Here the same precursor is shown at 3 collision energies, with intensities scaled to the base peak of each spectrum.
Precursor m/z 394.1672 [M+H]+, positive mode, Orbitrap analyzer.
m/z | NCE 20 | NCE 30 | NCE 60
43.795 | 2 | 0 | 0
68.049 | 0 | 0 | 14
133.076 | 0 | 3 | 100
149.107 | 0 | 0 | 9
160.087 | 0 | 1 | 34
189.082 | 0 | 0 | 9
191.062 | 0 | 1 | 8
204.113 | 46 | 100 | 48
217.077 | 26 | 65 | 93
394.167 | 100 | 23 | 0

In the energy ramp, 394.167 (C21H21FN5O2+) starts as the base peak and 133.076 (C8H9N2+) ends as it.
{"formula": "C21H20FN5O2", "smiles": "Cc1cc(C(=O)NCCn2nc(-c3ccc(F)cc3)ccc2=O)nc(C2CC2)n1"}
